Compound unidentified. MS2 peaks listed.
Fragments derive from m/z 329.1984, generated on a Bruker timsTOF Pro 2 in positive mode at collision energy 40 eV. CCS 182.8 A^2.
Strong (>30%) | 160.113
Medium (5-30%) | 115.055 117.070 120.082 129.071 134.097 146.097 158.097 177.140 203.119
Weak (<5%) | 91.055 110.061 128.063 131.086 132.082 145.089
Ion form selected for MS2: [M+H]+
Candidate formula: C18H24N4O2
Elucidated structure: N1(C)CCC(NC(=O)Nc2c(C)noc2CC)C1c1ccccc1
